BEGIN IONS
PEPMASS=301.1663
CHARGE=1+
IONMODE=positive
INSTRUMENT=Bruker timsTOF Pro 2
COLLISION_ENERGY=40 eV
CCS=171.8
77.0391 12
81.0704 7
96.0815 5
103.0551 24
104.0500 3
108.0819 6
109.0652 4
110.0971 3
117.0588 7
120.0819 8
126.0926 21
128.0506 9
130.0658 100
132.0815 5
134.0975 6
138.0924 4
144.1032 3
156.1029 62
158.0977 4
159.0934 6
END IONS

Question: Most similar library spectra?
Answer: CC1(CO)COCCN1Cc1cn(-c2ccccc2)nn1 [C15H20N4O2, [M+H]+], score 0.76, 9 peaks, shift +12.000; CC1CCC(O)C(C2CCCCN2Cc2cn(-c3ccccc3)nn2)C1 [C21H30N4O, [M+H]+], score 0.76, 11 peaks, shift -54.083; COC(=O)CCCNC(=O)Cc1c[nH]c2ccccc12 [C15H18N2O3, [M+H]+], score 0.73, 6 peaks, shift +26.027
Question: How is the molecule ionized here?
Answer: [M+H]+
Question: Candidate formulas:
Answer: C16H20N4O2 (+1.3 ppm), C12H25FO7 (+2.0 ppm), C9H25FN6S2 (+8.0 ppm), C9H25N4O5P (+9.2 ppm); 26 CHNOPSFCl formulas within 10 ppm
Question: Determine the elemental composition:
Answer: C16H20N4O2
Question: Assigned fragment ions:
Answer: 156.1029 C8H14NO2+, 126.0926 C7H12NO+, 120.0819 C8H10N+, 81.0704 C6H9+, 77.0391 C6H5+
Question: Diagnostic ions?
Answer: 77.0391 = phenyl
Question: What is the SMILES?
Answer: O=C(O)CCC1CCCN1Cc1cn(-c2ccccc2)nn1
Question: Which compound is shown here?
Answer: 3-[(2R)-1-[(1-phenyl-1H-1,2,3-triazol-4-yl)methyl]pyrrolidin-2-yl]propanoic acid
